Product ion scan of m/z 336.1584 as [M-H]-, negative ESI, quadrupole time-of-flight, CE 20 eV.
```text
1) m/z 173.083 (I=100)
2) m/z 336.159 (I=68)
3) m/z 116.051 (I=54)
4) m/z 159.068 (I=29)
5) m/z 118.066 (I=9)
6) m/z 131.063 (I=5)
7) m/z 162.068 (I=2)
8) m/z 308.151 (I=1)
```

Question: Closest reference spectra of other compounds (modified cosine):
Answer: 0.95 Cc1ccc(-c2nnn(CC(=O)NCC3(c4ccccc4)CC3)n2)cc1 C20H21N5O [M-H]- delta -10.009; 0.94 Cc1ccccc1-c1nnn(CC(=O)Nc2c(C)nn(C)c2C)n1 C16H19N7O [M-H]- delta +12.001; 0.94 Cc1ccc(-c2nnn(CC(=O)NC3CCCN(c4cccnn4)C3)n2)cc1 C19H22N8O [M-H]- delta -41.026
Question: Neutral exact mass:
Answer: 337.1651
Question: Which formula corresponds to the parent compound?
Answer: C17H19N7O
Question: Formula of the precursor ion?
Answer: C17H18N7O-
Question: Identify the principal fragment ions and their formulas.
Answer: 173.083 C9H9N4-, 159.068 C8H7N4-
Question: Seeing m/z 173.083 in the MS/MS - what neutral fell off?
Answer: C8H9N3O
Question: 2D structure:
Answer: n1nn(CC(=O)NC2CCc3nccn3C2)nc1-c1ccc(C)cc1
